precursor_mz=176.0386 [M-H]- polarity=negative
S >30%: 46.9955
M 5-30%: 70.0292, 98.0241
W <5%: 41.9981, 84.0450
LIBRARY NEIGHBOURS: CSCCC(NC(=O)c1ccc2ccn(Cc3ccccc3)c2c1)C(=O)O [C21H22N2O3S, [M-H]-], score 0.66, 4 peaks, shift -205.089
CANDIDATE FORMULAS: C6H11NO3S (-0.5 ppm), C4H5F2N5O (-1.9 ppm), C7H4FN5 (+4.5 ppm)
FORMULA: C6H11NO3S
GROUPS: carboxylic acid, thioether
SMILES: CSCCC(NC=O)C(=O)O
NAME: N-formyl-L-methionine
REPORTED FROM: Phaseolus vulgaris, Caenorhabditis elegans
INSTRUMENT: Orbitrap ID-X
COLLISION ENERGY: NCE 60
